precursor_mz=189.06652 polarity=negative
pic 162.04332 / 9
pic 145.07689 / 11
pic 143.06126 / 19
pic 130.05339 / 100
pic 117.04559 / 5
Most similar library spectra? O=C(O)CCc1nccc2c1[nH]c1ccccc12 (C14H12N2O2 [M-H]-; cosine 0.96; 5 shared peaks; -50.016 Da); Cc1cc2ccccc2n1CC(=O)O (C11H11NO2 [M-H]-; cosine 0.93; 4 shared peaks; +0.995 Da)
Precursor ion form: [M-H]-
Suggest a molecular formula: C10H10N2O2
Peak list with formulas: 145.07689 C9H9N2-, 143.06126 C9H7N2-, 130.05339 C8H6N2-
Class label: Organoheterocyclic compounds / Benzimidazoles
Predicted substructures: carboxylic acid; benzene ring; imidazole
Compound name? Procodazole
Tentative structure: O=C(O)CCc1nc2ccccc2[nH]1
MS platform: Orbitrap ID-X
Collision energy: NCE 60
